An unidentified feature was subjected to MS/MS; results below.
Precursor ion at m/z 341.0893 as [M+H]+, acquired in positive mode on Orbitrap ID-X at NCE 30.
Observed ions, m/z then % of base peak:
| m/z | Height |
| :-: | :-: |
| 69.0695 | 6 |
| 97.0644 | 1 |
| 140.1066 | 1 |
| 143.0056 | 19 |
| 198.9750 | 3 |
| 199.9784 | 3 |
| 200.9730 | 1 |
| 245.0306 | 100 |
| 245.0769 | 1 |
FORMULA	C16H18ClFN2OS
RDBE	8
GROUPS	amide; thioether; benzene ring; aryl fluoride; aryl chloride
SMILES	O=C(C1CCCC1)N1CCN=C1SCc1c(F)cccc1Cl
